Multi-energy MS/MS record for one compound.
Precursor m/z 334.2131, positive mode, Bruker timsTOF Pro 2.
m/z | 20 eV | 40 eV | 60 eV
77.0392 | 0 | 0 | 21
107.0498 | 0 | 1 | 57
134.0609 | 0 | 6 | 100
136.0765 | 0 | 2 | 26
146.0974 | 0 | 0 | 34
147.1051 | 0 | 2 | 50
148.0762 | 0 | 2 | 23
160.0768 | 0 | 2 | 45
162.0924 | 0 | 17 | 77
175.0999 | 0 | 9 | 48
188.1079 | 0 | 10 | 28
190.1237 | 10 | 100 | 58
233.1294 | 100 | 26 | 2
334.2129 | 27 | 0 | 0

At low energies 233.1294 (C13H17N2O2+) dominates the spectrum; 134.0609 (C8H8NO+) does so at high energies.
Adduct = [M+H]+
Fragments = 233.1294 C13H17N2O2+, 190.1237 C12H16NO+, 188.1079 C12H14NO+, 175.0999 C11H13NO+, 162.0924 C10H12NO+, 160.0768 C10H10NO+, 148.0762 C9H10NO+, 147.1051 C10H13N+
Formula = C18H27N3O3
Smiles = C1(NC(=O)N2CCOCC2C)CCCN(c2cccc(OC)c2)C1
